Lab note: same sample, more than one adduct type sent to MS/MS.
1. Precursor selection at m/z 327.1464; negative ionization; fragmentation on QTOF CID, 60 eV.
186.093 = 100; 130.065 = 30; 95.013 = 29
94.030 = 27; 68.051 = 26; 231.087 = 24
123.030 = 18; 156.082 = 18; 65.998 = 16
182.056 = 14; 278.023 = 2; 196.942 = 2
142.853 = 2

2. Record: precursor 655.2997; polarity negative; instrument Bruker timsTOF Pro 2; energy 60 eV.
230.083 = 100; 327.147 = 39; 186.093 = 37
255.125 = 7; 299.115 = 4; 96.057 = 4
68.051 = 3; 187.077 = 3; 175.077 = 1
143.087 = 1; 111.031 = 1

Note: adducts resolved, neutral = 328.1537 from 327.1464 as [M-H]-; 328.1535 from 655.2997 as [2M-H]-.
{"formula": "C17H20N4O3", "fragments": "from the [2M-H]- precursor, 327.147 C17H19N4O3-, 299.115 C15H15N4O3-, 255.125 C14H15N4O-, 230.083 C13H12NO3-, 186.093 C12H12NO-", "smiles": "CCn1nncc1C(=O)NCC1CCCc2ccc(C(=O)O)cc21"}
